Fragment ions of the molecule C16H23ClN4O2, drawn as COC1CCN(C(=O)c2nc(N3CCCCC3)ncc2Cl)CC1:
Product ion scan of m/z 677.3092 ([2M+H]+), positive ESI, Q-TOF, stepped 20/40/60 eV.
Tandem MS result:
<pre>
196.0643 | 17% = C9H11ClN3+
224.0579 | 3% = C10H11ClN3O+
253.0851 | 3% = C11H14ClN4O+
307.1323 | 24% = C15H20ClN4O+
339.1585 | 100% = C16H24ClN4O2+
</pre>
CCS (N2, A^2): 259.6
